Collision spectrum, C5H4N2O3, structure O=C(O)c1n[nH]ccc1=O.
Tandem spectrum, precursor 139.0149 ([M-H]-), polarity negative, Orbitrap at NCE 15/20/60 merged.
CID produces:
> 30 % at m/z 95.0246.
5–30 % at m/z 40.0190, 50.0034, 68.0138, 139.0144.
≤ 5 % at m/z 65.9983.
